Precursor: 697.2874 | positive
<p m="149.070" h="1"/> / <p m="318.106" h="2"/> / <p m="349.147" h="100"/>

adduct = [2M+H]+
formula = C17H18F2N4O2
instrument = Bruker timsTOF Pro 2
collision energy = 20 eV
ccs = 255.3
